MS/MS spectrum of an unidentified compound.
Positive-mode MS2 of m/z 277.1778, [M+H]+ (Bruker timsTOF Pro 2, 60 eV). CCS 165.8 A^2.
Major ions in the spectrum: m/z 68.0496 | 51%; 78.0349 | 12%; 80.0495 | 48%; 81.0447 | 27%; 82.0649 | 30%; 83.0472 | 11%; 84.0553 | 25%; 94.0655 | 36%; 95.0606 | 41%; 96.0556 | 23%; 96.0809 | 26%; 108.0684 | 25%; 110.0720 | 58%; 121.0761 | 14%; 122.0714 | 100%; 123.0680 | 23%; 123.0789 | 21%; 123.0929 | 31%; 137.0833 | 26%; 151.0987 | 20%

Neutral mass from [M+H]+: 277.1778 - 1.0073 = 276.1705 Da.
The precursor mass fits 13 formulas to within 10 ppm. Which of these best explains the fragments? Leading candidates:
C10H21FN6O2 -1.7 ppm, 82%
C13H20N6O +2.4 ppm, 100%
C11H25N4O2P -3.6 ppm, 77%
C13H20N6O was retained as the molecular formula: +2.4 ppm, RDBE 7, best fragment agreement.
Product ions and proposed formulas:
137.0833 C6H9N4+, loss of C7H12N2O
123.0929 C7H11N2+, loss of C6H10N4O
122.0714 C6H8N3+, loss of C7H13N3O
110.0720 C5H8N3+, loss of C8H13N3O
108.0684 C6H8N2+, loss of C7H13N4O
95.0606 C5H7N2+, loss of C8H14N4O
84.0553 C3H6N3+, loss of C10H15N3O
81.0447 C4H5N2+, loss of C9H16N4O
68.0496 C4H6N+, loss of C9H15N5O
Pretty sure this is C1c2nnc(C)n2CCN1Cc1noc(CC(C)C)n1 - formula checks out as C13H20N6O.
